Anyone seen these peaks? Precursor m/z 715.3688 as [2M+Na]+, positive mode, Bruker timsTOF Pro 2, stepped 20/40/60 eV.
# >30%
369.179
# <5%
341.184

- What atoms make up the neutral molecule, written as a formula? C19H26N2O4
- Unsaturation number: 8
- Please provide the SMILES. CC1(C)CN(C(=O)CN2CCCCC(O)C2=O)Cc2ccccc2O1
- Identified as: 1-[2-(2,2-dimethyl-2,3,4,5-tetrahydro-1,4-benzoxazepin-4-yl)-2-oxoethyl]-3-hydroxyazepan-2-one
